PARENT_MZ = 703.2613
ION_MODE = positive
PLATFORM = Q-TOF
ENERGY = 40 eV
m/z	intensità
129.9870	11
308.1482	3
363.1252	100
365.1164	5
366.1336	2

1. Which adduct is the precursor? [2M+Na]+
2. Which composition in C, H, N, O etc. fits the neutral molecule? C18H20N4OS
3. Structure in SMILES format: CCC(C)c1csc(NC(=O)c2cccn2Cc2ccncc2)n1
